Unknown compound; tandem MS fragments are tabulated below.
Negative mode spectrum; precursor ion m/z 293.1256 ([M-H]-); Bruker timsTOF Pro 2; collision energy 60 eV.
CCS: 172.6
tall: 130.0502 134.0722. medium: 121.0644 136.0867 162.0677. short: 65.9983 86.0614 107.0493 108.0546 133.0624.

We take [M-H]-, so the intact neutral weighs 293.1256 + 1.0073 = 294.1329 Da.
The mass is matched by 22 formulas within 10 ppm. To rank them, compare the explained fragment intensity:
C13H18N4O4 +0.2 ppm, 100%
C11H23N2O5P -5.4 ppm, 100%
C11H15FN8O -8.2 ppm, 100%
C9H14N10O2 +9.4 ppm, 100%
C11H17F3N4O2 +8.6 ppm, 93%
The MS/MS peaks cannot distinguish C13H18N4O4 from C9H14N10O2. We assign C13H18N4O4 (+0.2 ppm error, RDBE 7).
How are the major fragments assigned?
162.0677 C8H8N3O-, loss of C5H9NO3
136.0867 C7H10N3-, loss of C6H7NO4
134.0722 C7H8N3-, loss of C6H9NO4
130.0502 C5H8NO3-, loss of C8H9N3O
Portions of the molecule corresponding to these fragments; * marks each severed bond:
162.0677 *C(=O)Cc1nc(C2CC2)nn1C
136.0867 *Cc1nc(C2CC2)nn1C
134.0722 *Cc1nc(C2CC2)nn1C
130.0502 *N1CCOCC1C(=O)O
Candidate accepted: Cn1nc(C2CC2)nc1CC(=O)N1CCOCC1C(=O)O, C13H18N4O4.
